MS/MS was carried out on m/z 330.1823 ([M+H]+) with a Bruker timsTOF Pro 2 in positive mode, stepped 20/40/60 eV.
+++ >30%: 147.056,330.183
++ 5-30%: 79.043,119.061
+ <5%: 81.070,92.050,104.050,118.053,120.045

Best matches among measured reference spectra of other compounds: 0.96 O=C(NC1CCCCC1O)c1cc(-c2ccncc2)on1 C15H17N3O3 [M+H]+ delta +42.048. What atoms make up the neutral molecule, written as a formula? C18H23N3O3. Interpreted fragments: 147.056 C8H7N2O+, 120.045 C7H6NO+, 119.061 C7H7N2+, 92.050 C6H6N+, 79.043 C5H5N+. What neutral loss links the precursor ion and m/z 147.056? C10H17NO2. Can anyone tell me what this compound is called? N-[4-(propan-2-yloxy)cyclohexyl]-5-(pyridin-4-yl)-1,2-oxazole-3-carboxamide. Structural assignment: CC(C)OC1CCC(NC(=O)c2cc(-c3ccncc3)on2)CC1.
